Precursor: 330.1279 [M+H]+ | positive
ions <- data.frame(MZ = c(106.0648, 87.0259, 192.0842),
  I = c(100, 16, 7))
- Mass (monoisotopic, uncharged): 329.1198
- Candidate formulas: C12H22F3N3S2 (-0.3 ppm), C17H16F5N (+1.0 ppm), C17H19N3O2S (+2.5 ppm); 24 CHNOPSFCl formulas within 5 ppm
- Give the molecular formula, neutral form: C17H19N3O2S
- Assign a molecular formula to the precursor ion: C17H20N3O2S+
- Predicted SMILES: O=C(NCCc1ccncc1)c1ccc(OC2CCSC2)nc1
- Instrument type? Orbitrap ID-X
- Collision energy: NCE 30
